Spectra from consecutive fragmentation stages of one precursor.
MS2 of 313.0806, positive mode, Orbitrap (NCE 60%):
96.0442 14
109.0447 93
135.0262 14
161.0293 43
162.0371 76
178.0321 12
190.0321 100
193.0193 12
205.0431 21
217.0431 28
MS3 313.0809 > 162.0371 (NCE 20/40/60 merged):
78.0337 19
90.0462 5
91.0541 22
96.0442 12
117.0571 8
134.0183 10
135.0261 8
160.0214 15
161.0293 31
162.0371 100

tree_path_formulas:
C17H14FN2OS+ -(C8H6FNO)-> C9H8NS+
{"adduct": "[M+H]+", "formula": "C17H13FN2OS", "name": "N-[(4-FLUOROPHENYL)METHYL]-6-(THIOPHEN-3-YL)PYRIDINE-3-CARBOXAMIDE", "smiles": "O=C(NCc1ccc(F)cc1)c1ccc(-c2ccsc2)nc1"}
